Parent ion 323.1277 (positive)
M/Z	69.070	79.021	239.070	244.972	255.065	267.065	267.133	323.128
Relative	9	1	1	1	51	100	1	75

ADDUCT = [M+H]+
NEUTRAL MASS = 322.1205
FORMULA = C20H18O4
FRAGMENTS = 267.065 C16H11O4+, 255.065 C15H11O4+, 69.070 C5H9+
RDBE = 12
NP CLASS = Shikimates and Phenylpropanoids > Isoflavonoids
GROUPS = phenol; benzene ring; prenyl
SMILES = CC(C)=CCc1cc(-c2coc3cc(O)ccc3c2=O)ccc1O
NAME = Neobavaisoflavone
REPORTED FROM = Cullen corylifolium, Erythrina sigmoidea, Erythrina latissima
INSTRUMENT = Orbitrap ID-X
COLLISION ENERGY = NCE 20
